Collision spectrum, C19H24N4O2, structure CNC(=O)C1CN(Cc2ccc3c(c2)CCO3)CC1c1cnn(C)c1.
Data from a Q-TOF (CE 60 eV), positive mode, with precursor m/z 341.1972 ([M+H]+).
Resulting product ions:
77.039 / 14
79.054 / 15
103.054 / 11
105.070 / 26
115.054 / 3
133.065 / 100
CCS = 186.9
